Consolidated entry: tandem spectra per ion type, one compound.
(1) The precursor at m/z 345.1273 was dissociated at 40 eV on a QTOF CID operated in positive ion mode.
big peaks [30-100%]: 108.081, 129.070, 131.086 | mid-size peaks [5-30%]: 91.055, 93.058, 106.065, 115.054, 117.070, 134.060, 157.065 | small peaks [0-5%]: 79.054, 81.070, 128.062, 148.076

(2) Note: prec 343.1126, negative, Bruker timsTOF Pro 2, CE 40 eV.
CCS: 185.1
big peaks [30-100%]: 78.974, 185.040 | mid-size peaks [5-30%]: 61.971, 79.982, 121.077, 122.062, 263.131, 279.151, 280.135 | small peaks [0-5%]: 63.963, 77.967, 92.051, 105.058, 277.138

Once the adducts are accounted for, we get 344.1200 from 345.1273 as [M+H]+, 344.1199 from 343.1126 as [M-H]-.
- What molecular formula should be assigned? C18H20N2O3S
- Give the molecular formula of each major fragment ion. from the [M+H]+ precursor, 131.086 C10H11+; 129.070 C10H9+; 117.070 C9H9+; 108.081 C7H10N+; 91.055 C7H7+
- Candidate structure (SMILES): NS(=O)(=O)Cc1cccc(NC(=O)CC2CCc3ccccc32)c1
